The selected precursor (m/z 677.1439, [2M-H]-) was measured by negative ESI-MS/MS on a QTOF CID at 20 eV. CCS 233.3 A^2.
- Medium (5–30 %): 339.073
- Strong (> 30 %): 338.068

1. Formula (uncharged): C13H16F3NO4S
2. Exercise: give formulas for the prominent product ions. 338.068 C13H15F3NO4S-
